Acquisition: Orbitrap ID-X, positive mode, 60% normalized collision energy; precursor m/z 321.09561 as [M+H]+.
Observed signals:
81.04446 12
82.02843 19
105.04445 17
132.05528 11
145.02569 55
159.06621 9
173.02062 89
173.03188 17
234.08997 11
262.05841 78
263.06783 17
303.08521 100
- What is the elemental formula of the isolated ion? C15H12F3N4O+
- Annotated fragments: 303.08521 C15H10F3N4+; 234.08997 C14H10N4+; 173.02062 C8H4F3O+; 145.02569 C7H4F3+; 132.05528 C7H6N3+
- Neutral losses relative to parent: H2O (water) to 303.08521
- Deduce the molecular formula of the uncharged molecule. C15H11F3N4O
- Degrees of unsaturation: 11
- Structural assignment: Cc1nc2c(NC(=O)c3cccc(C(F)(F)F)c3)cccn2n1
- Assigned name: N-{2-METHYL-[1,2,4]TRIAZOLO[1,5-A]PYRIDIN-8-YL}-3-(TRIFLUOROMETHYL)BENZAMIDE
